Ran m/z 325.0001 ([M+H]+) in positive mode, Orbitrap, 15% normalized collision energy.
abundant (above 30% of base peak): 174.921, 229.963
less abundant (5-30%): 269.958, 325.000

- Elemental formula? C13H13BrN2OS
- Detected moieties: tertiary amine; pyridine; thiophene; aryl bromide
- Give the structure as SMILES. C1(Oc2ccncc2)CN(Cc2ccc(Br)s2)C1
